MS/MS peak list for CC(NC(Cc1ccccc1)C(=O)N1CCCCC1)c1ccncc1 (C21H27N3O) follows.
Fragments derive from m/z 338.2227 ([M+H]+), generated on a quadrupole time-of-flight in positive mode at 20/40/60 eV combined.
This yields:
(77.0395, 66) (78.0354, 41) (86.0973, 111) (103.0547, 128) (106.0657, 820) (120.0814, 487) (225.1397, 999) (338.2234, 374)
Collision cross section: 179.3
